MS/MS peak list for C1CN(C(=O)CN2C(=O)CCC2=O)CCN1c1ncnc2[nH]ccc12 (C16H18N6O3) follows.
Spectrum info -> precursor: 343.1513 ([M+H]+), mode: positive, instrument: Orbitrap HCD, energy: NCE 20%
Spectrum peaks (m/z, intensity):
strong (>30%): 343.1512
medium (5-30%): 204.1245
weak (<5%): 161.0821
